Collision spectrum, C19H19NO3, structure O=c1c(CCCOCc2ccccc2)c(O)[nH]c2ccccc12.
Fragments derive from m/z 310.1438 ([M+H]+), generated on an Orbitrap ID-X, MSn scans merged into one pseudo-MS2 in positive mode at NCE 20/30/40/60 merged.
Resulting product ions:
202.0862 999 C12H12NO2+
184.0757 37 C12H10NO+
174.0549 641 C10H8NO2+
156.0442 28 C10H6NO+
146.0599 50 C9H8NO+
129.0697 23 C10H9+
128.0494 35 C9H6N+
120.0443 128
95.0491 48
92.0494 70
91.0540 652 C7H7+
77.0385 95 C6H5+
65.0385 171
55.0178 138 C3H3O+
